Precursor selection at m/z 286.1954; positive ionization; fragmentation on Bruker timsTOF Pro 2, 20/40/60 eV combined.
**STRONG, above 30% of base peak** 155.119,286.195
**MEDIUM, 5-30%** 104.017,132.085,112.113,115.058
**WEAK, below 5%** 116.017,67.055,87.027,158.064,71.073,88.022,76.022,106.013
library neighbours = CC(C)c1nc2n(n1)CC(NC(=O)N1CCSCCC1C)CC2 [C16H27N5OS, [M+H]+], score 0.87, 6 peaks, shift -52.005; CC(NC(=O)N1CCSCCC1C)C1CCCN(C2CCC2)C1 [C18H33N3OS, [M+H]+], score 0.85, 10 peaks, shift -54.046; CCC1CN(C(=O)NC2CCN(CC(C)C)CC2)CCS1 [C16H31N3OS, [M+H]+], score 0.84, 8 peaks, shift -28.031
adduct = [M+H]+
formula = C14H27N3OS
precursor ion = C14H28N3OS+
fragments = 155.119 C8H15N2O+, 132.085 C6H14NS+, 115.058 C6H11S+, 112.113 C7H14N+, 104.017 C3H6NOS+
rdbe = 3
smiles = CC1CCSCCN1C(=O)NC1CCC(N(C)C)C1
